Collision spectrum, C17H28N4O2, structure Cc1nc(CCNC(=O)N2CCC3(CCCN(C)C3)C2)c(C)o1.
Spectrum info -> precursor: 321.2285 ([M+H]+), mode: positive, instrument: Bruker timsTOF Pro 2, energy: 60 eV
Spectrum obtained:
strong (>30%): 82.066 95.086 96.082 110.097 124.076 124.113 181.134
medium (5-30%): 77.040 79.055 81.071 83.050 84.045 91.054 93.071 108.081 112.113 126.129 138.128 155.155 167.082
